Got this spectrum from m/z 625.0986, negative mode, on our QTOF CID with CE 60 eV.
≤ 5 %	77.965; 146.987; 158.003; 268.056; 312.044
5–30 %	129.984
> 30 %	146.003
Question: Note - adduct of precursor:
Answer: [2M-H]-
Question: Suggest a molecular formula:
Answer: C12H12FN3O4S
Question: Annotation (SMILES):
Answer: O=C(O)c1cn[nH]c1S(=O)(=O)NCCc1ccccc1F
